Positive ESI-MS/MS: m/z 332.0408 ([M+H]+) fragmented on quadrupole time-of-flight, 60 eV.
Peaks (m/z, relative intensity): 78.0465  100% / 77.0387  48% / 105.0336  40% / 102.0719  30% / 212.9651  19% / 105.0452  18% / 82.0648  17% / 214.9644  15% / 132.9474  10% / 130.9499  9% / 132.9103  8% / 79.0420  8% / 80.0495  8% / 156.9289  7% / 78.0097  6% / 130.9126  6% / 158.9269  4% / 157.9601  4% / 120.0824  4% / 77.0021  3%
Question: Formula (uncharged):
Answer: C12H15BrFN3O2
Question: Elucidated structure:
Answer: C1(c2n[nH]c(C(=O)N3CC(F)CC3CO)c2Br)CC1
